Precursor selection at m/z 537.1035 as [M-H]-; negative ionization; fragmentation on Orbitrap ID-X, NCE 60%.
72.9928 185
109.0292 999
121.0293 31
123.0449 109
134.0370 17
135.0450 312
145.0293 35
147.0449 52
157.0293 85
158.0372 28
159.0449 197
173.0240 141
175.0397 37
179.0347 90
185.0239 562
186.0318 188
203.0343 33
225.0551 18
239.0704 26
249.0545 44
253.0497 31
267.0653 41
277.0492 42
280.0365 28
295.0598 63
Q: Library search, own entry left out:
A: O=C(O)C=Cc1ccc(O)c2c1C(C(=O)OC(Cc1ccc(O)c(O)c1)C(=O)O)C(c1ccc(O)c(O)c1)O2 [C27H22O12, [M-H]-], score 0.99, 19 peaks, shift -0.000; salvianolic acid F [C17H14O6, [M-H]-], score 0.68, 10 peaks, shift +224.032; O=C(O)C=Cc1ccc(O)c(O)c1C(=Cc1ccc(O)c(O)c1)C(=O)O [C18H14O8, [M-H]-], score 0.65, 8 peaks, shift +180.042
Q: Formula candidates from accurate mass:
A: C21H15FN10O7 (-0.3 ppm), C14H29F2O17P (-0.5 ppm), C27H22O12 (-0.6 ppm); 361 CHNOPSFCl formulas within 5 ppm
Q: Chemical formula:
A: C27H22O12
Q: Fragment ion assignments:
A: 185.0239 C11H5O3-, 135.0450 C8H7O2-, 109.0292 C6H5O2-
Q: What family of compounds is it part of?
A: 2-arylbenzofuran flavonoids
Q: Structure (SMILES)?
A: O=C(C=Cc1ccc(O)c2c1C(C(=O)O)C(c1ccc(O)c(O)c1)O2)OC(Cc1ccc(O)c(O)c1)C(=O)O
Q: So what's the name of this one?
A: Lithospermic acid
Q: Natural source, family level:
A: Lamiaceae
